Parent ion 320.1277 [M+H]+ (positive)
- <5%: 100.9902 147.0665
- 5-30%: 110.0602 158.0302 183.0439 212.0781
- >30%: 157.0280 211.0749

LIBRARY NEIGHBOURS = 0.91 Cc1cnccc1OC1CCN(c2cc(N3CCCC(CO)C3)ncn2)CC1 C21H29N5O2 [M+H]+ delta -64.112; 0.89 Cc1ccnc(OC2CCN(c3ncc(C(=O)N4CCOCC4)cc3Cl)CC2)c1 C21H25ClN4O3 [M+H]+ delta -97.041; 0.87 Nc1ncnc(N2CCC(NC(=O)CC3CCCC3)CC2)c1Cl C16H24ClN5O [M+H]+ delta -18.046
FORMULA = C15H18ClN5O
PRECURSOR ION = C15H19ClN5O+
FRAGMENTS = 211.0749 C9H12ClN4+, 183.0439 C7H8ClN4+, 157.0280 C5H6ClN4+, 110.0602 C6H8NO+
GROUPS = pyridine; piperidine; pyrimidine; aryl chloride
SMILES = Cc1cnccc1OC1CCN(c2ncnc(N)c2Cl)CC1
INSTRUMENT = Bruker timsTOF Pro 2
COLLISION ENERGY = 20/40/60 eV combined
CCS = 179.7
